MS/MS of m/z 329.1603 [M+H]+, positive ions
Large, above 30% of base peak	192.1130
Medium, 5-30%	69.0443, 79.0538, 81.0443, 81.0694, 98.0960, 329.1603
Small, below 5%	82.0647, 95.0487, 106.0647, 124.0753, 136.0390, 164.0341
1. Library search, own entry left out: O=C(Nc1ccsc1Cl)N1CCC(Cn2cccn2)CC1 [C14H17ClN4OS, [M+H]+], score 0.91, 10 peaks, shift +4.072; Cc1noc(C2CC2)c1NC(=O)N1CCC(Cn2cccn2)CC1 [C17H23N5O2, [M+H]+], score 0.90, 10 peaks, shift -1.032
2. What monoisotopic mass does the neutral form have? 328.1535
3. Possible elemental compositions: C15H22F2N4S (-0.9 ppm), C17H20N4O3 (-1.6 ppm), C16H24O7 (+2.5 ppm); 23 CHNOPSFCl formulas within 5 ppm
4. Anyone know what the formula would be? C17H20N4O3
5. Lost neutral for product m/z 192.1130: C7H7NO2
6. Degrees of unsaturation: 10
7. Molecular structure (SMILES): O=C(Nc1ccc2c(c1)OCO2)N1CCC(Cn2cccn2)CC1
8. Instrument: Orbitrap ID-X
9. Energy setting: stepped or merged NCE 20/30/60
